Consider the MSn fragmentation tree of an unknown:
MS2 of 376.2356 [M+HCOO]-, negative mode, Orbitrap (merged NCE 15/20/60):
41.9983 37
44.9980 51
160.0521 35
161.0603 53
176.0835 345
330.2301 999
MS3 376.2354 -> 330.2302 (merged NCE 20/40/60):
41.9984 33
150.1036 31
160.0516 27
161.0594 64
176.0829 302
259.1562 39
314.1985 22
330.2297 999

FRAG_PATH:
C19H30N5O3- -(CH2O2)-> C18H28N5O-
- Formula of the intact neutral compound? C18H29N5O
- Please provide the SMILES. CC(C)(C)c1ncc(NC(=O)N2CCCC(N3CCCC3)C2)cn1
